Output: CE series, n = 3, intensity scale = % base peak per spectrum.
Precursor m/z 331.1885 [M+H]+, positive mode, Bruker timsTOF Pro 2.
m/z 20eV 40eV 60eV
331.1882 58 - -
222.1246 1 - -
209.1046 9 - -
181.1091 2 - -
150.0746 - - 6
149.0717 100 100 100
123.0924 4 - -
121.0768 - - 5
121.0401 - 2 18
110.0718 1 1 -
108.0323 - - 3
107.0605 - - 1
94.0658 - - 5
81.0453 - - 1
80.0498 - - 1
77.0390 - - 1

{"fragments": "149.0717 C8H9N2O+; 121.0401 C6H5N2O+", "formula": "C16H22N6O2", "smiles": "C1CCc2c(C(=O)N3CC(OC)CC3c3nc(C)n[nH]3)cnn2C1"}
